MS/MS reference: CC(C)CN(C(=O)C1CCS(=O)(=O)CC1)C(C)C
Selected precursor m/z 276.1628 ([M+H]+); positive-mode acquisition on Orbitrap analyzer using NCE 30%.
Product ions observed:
strong (>30%): 161.0266 [C6H9O3S+] 133.0317 [C5H9O2S+] 116.1433 [C7H18N+]
medium (5-30%): 234.1161 [C10H20NO3S+] 276.1630 [C13H26NO3S+] 74.0963 [C4H12N+] 57.0698 [C4H9+]
weak (<5%): 69.0697 [C5H9+] 55.0542 [C4H7+] 67.0541 [C5H7+] 160.0426 [C6H10NO2S+] 97.1012 [C7H13+]
